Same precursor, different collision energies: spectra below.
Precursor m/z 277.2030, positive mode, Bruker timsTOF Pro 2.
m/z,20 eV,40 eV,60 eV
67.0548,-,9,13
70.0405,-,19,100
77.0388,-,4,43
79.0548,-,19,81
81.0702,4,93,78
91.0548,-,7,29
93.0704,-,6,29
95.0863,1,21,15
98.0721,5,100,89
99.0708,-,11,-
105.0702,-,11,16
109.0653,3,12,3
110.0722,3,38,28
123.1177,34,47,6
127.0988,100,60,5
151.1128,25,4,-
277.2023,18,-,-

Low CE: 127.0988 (C5H11N4+) most intense. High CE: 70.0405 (C2H4N3+) most intense.
Ionized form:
[M+H]+
What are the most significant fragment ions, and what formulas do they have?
151.1128 C10H15O+; 127.0988 C5H11N4+; 123.1177 C9H15+; 110.0722 C5H8N3+; 109.0653 C7H9O+; 105.0702 C8H9+; 98.0721 C4H8N3+; 95.0863 C7H11+
Molecular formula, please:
C15H24N4O
Structure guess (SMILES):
CCn1cnnc1CNC(=O)C1C(C=C(C)C)C1(C)C
